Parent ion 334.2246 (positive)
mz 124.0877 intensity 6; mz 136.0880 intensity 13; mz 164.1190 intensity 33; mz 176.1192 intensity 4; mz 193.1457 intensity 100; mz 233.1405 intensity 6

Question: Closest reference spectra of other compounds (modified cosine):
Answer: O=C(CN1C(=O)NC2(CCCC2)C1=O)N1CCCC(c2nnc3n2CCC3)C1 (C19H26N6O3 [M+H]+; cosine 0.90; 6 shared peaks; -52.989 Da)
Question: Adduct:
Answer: [M+H]+
Question: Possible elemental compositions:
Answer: C17H27N5O2 (+2.5 ppm), C17H35NOS2 (+4.0 ppm), C16H31NO6 (+6.6 ppm); 13 CHNOPSFCl formulas within 10 ppm
Question: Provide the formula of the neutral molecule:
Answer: C17H27N5O2
Question: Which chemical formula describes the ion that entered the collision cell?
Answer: C17H28N5O2+
Question: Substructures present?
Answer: amide, piperidine
Question: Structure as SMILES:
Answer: CC(C)(C)C(=O)NCC(=O)N1CCCC(c2nnc3n2CCC3)C1
Question: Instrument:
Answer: Bruker timsTOF Pro 2
Question: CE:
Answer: 40 eV
Question: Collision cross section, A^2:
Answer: 178.6
